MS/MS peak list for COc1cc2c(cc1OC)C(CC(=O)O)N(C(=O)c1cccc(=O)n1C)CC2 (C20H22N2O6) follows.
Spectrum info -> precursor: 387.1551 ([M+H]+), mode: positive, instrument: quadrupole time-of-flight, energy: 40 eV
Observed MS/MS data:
| Ion m/z | intensity | label |
| ----- | ----- | ----- |
| 108.0452 | 100.0 | C6H6NO+ |
| 136.0401 | 80.7 | C7H6NO2+ |
| 165.0668 | 72.7 | C8H9N2O2+ |
| 327.1354 | 64.9 | C18H19N2O4+ |
| 192.1034 | 60.4 | C11H14NO2+ |
| 191.1072 | 14.5 | C12H15O2+ |
| 217.0869 | 14.3 | C13H13O3+ |
| 387.1565 | 12.7 | C20H23N2O6+ |
CCS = 193.3
